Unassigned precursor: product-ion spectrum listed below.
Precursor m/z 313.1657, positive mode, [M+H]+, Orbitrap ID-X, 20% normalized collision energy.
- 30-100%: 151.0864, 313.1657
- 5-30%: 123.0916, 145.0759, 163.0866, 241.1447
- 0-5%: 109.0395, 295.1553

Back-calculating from [M+H]+, 313.1657 - 1.0073 yields a neutral mass of 312.1584 Da.
5 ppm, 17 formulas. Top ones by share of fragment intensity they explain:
C17H20N4O2 -0.6 ppm, 100%
C10H17FN10O +4.3 ppm, 98%
C14H21FN4O3 -4.3 ppm, 94%
Fragments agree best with C17H20N4O2, which has 10 rings plus double bonds and a -0.6 ppm error.
Fragments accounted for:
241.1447 C14H17N4+, loss of C3H4O2
163.0866 C9H11N2O+, loss of C8H10N2O
151.0864 C8H11N2O+, loss of C9H10N2O
145.0759 C9H9N2+, loss of C8H12N2O2
123.0916 C7H11N2+, loss of C10H10N2O2
Fragment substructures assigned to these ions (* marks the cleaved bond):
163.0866 *N1CCC(=O)Nc2ccccc21
151.0864 *C(=O)Cc1ccn(C(C)C)n1
123.0916 *Cc1ccn(C(C)C)n1
Annotation: CC(C)n1ccc(CC(=O)N2CCC(=O)Nc3ccccc32)n1, C17H20N4O2
